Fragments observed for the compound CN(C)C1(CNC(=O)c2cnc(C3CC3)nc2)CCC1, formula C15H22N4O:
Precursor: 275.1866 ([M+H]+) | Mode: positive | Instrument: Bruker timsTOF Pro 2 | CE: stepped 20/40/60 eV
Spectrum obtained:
Product m/z: 92.0501 93.0453 118.0532 119.0608 147.0559 164.0823 230.1291 275.1871
relative abundance: 19 6 7 61 78 5 51 100
